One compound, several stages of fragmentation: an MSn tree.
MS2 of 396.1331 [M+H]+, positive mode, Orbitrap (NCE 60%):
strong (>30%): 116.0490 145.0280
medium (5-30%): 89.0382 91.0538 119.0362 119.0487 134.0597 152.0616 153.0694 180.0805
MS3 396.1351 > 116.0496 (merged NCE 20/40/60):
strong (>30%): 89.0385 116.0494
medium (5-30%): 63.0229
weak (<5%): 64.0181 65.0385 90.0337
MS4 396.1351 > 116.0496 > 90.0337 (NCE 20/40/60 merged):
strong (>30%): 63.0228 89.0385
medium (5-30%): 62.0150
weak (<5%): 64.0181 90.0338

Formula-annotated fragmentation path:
C24H18N3O3+ -(C16H12N2O3)-> C8H6N+ -(C2H2)-> C6H4N+
formula: C24H17N3O3
smiles: N#Cc1ccccc1COc1ccc(C=NNC(=O)c2cc3ccccc3o2)cc1
